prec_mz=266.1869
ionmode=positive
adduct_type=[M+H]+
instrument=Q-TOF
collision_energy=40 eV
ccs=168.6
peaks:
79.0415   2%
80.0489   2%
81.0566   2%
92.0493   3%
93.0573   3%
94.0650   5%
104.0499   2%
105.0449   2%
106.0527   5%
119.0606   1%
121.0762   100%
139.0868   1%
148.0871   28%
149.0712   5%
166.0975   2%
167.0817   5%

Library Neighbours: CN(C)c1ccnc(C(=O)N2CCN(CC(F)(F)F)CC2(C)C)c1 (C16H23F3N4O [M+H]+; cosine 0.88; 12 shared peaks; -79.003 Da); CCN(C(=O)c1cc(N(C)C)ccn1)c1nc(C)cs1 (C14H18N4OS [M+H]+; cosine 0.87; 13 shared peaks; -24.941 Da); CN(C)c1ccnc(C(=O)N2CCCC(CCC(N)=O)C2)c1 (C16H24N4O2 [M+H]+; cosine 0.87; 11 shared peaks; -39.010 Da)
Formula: C14H23N3O2
Fragments: 148.0871 C8H10N3+; 121.0762 C7H9N2+; 106.0527 C6H6N2+
Name: 4-(dimethylamino)-N-(1-hydroxy-4-methylpentan-2-yl)pyridine-2-carboxamide
Smiles: CC(C)CC(CO)NC(=O)c1cc(N(C)C)ccn1
